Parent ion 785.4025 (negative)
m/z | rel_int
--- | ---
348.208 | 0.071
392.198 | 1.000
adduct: [2M-H]-
formula: C23H27N3O3
precursor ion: C46H53N6O6-
smiles: Cc1cccc(N2CCN(Cc3ccc(NC(=O)C4CC4C(=O)O)cc3)CC2)c1
instrument: Bruker timsTOF Pro 2
collision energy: 40 eV
ccs: 286.5
